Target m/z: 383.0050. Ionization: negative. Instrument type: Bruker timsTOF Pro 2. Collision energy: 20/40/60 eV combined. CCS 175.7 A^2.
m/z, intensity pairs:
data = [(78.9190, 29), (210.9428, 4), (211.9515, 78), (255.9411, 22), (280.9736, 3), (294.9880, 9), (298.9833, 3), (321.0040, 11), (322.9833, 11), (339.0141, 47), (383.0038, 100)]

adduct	[M-H]-
neutral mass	384.0121
precursor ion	C15H13BrFN2O4-
fragments	339.0141 C14H13BrFN2O2-; 211.9515 C8H4BrFN-; 78.9190 Br-
formula	C15H14BrFN2O4
smiles	O=C(O)CC1CN(C(=O)c2cc3c(F)cc(Br)cc3[nH]2)CCO1
